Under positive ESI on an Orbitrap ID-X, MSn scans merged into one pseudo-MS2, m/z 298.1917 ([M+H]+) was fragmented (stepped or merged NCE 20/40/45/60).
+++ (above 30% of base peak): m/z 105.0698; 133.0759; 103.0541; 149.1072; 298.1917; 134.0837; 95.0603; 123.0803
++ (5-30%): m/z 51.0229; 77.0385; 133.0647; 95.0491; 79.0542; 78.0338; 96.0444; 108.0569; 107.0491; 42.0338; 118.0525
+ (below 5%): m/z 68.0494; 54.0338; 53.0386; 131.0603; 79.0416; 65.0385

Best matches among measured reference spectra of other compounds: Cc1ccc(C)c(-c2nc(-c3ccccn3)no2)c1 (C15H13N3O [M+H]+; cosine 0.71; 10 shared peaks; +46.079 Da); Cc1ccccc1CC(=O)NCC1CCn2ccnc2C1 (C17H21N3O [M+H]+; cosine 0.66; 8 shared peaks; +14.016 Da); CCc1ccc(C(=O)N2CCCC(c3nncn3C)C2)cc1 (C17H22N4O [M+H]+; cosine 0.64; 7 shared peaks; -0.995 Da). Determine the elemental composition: C18H23N3O. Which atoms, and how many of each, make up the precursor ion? C18H24N3O+. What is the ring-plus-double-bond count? 9. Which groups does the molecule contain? amide, benzene ring, imidazole. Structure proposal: Cc1ccc(C)c(C(=O)NCC2CCCn3cc(C)nc32)c1.
